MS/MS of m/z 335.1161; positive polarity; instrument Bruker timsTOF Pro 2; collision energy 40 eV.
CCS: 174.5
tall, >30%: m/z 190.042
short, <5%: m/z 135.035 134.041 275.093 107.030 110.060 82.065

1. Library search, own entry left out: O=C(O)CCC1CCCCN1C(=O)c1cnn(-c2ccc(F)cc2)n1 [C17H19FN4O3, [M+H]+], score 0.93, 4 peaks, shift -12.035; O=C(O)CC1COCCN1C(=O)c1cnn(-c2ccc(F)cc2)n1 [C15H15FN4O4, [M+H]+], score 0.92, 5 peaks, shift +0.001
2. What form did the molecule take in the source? [M+H]+
3. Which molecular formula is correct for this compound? C15H15FN4O4
4. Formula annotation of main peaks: 275.093 C13H12FN4O2+, 190.042 C9H5FN3O+
5. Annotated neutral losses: C2H4O2 (acetic acid) to 275.093
6. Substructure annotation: carboxylic acid, amide, benzene ring, morpholine, aryl fluoride
7. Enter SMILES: O=C(O)CC1CN(C(=O)c2cnn(-c3ccc(F)cc3)n2)CCO1
